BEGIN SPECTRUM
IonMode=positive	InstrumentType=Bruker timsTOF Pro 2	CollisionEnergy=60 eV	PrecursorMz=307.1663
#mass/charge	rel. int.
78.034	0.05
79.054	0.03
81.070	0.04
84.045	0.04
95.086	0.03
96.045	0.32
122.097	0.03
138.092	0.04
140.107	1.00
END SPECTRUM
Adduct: [M+H]+
Formula: C16H22N2O4
Name: 3-{1-[3-(2-oxo-1,2-dihydropyridin-1-yl)propanoyl]piperidin-2-yl}propanoic acid
Smiles: O=C(O)CCC1CCCCN1C(=O)CCn1ccccc1=O
